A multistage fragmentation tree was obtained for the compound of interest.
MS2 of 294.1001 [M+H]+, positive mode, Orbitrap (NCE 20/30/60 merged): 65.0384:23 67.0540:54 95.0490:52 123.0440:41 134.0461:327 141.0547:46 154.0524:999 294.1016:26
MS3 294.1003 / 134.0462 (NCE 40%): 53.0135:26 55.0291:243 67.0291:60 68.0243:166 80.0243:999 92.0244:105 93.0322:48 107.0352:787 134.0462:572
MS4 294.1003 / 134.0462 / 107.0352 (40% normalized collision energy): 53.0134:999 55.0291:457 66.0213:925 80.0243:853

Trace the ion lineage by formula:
C12H13FN5O3+, minus C7H9FO3 gives C5H4N5+, minus CHN gives C4H3N4+
{"formula": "C12H12FN5O3", "smiles": "C(#C)C1(CO)OC(n2cnc3c(N)nc(F)nc32)CC1O", "name": "Islatravir"}
